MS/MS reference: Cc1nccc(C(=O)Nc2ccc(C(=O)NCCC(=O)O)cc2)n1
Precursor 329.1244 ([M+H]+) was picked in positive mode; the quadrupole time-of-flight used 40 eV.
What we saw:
# tall, >30%
240.0773 [C13H10N3O2+] 146.0242 [C8H4NO2+] 121.0289 93.0452 [C5H5N2+]
# short, <5%
212.0823 [C12H10N3O+] 197.0710 [C12H9N2O+] 184.0857 [C11H10N3+] 118.0296 [C7H4NO+] 90.0347 [C6H4N+] 66.0339
